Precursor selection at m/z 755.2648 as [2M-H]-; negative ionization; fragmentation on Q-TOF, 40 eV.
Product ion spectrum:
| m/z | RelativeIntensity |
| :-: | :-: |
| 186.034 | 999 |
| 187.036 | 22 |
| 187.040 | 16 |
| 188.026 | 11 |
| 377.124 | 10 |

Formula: C17H22N4O4S
Rdbe: 9
Smiles: CNS(=O)(=O)c1ccc(NC(=O)NC(CCCO)c2ccccc2)nc1
